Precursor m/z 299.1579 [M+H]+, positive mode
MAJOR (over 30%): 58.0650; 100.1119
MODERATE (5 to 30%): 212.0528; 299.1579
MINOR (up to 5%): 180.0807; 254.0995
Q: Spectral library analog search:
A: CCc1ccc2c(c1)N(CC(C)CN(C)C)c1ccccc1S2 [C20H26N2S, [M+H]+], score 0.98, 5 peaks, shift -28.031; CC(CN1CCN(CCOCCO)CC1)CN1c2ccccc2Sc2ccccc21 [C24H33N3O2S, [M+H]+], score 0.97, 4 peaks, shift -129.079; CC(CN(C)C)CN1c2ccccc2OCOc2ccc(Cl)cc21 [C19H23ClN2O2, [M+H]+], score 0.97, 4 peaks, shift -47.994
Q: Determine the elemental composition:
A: C18H22N2S
Q: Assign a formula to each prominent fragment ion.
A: 212.0528 C13H10NS+; 100.1119 C6H14N+; 58.0650 C3H8N+
Q: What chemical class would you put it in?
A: Benzothiazines / Phenothiazines
Q: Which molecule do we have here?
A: trimeprazine
Q: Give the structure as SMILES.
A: CC(CN(C)C)CN1c2ccccc2Sc2ccccc21
Q: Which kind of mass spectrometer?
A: Orbitrap ID-X
Q: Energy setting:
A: 30% (normalized)
